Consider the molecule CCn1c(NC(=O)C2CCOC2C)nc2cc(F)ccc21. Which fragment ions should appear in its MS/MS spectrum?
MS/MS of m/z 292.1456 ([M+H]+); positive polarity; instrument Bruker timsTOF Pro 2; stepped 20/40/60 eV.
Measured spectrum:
strong (>30%): 178.0419 [C8H5FN3O+] 206.0732 [C10H9FN3O+] 292.1464 [C15H19FN3O2+]
medium (5-30%): 110.0407 150.0467 [C7H5FN3+] 151.0544 152.0624 [C7H7FN3+] 180.0938 [C9H11FN3+]
weak (<5%): 108.0250 123.0358
Collision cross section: 164.6
